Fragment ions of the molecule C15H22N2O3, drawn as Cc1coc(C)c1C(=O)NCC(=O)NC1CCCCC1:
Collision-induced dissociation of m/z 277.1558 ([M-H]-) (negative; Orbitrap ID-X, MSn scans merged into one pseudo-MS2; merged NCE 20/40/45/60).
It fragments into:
n	mass	rel. int.	ion
1	41.9982	10	CNO-
2	95.0498	10	C6H7O-
3	122.0246	7	C6H4NO2-
4	152.0710	5	C8H10NO2-
5	153.1030	6	C8H13N2O-
6	181.0979	22	C9H13N2O2-
7	277.1556	100	C15H21N2O3-
